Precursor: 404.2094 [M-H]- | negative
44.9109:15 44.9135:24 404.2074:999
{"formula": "C23H27N5O2", "instrument": "Orbitrap ID-X", "collision_energy": "NCE 20%"}
